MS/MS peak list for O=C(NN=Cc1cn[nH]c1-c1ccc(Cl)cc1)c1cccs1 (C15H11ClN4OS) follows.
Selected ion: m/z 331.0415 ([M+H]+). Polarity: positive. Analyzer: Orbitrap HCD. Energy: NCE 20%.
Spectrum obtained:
Strong, > 30 %: m/z 110.9897 [C5H3OS+], 204.0321 [C10H7ClN3+], 331.0410 [C15H12ClN4OS+]
Medium, 5–30 %: m/z 179.0369 [C9H8ClN2+], 247.0379 [C11H8ClN4O+]
Weak, ≤ 5 %: m/z 85.0105 [C4H5S+], 110.0057 [C5H4NS+], 128.0162 [C5H6NOS+], 153.0115 [C6H5N2OS+], 176.0262
